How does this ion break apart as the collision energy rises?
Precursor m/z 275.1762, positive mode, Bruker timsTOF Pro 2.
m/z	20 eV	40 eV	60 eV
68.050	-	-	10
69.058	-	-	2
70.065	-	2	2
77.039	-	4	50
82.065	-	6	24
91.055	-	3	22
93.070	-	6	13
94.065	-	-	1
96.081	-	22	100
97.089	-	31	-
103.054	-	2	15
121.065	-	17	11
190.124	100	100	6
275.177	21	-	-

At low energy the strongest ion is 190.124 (C12H16NO+), but at high energy 96.081 (C6H10N+) outgrows it.
Adduct: [M+H]+
Formula: C16H22N2O2
Smiles: O=C(NC1CC1)C1CCCN1CCOc1ccccc1
